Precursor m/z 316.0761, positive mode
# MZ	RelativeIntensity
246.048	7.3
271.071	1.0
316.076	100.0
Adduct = [M+H]+
Candidate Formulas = C9H19Cl2N5OS (+0.3 ppm), C15H11ClFN5 (+0.4 ppm), C10H16F3N3OS2 (+0.4 ppm), C12H12ClF2N5O (-3.2 ppm); 29 CHNOPSFCl formulas within 5 ppm
Formula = C15H11ClFN5
Precursor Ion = C15H12ClFN5+
Smiles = Cc1cc(-c2nnc(N)nc2-c2ccc(F)cc2)cc(Cl)n1
Instrument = Orbitrap ID-X
Collision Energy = NCE 20%
